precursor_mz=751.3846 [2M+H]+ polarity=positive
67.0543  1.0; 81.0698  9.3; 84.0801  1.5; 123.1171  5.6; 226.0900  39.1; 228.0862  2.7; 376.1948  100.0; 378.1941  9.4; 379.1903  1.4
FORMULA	C21H29NO3S
SMILES	O=C(C1CCC2(CCC2)CC1)N1CCC(S(=O)(=O)c2ccccc2)CC1
INSTRUMENT	Bruker timsTOF Pro 2
COLLISION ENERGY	stepped 20/40/60 eV
